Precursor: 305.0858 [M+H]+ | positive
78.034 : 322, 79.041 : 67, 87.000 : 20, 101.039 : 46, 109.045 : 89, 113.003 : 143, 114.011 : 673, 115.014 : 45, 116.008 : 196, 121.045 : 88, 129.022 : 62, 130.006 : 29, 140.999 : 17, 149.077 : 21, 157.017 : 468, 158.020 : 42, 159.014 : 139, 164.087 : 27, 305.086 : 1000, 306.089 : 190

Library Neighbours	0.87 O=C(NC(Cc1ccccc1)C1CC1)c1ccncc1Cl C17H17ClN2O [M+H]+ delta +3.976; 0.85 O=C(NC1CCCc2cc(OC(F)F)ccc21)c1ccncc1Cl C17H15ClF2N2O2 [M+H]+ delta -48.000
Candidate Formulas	C16H14ClFN2O (+2.2 ppm), C15H14FN2O2P (+2.7 ppm), C8H21ClN4O2S2 (-3.0 ppm), C19H13ClN2 (+5.9 ppm); 59 CHNOPSFCl formulas within 10 ppm
Formula	C16H14ClFN2O
Fragments	157.017 C6H6ClN2O+; 114.011 C5H5ClN+; 78.034 C5H4N+
Diagnostic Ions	109.045 = fluorobenzyl
Smiles	O=C(NCC1(c2ccc(F)cc2)CC1)c1ccncc1Cl
Name	3-chloro-N-{[1-(4-fluorophenyl)cyclopropyl]methyl}pyridine-4-carboxamide
Instrument	Bruker timsTOF Pro 2
Collision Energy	stepped 20/40/60 eV
Ccs	173.3
